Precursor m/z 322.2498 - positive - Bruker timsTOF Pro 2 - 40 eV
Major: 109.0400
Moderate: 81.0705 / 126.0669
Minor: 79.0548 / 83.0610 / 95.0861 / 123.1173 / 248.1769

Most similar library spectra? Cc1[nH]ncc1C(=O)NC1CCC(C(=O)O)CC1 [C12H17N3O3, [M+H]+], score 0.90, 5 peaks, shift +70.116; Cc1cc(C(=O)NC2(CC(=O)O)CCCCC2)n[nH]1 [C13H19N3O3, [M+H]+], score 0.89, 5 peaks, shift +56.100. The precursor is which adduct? [M+H]+. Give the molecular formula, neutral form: C18H31N3O2. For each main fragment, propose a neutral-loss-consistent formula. 126.0669 C5H8N3O+, 123.1173 C9H15+, 109.0400 C5H5N2O+, 95.0861 C7H11+, 81.0705 C6H9+. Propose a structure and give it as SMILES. Cc1cc(C(=O)NC(CCO)C2CCCCC2)nn1C(C)(C)C.
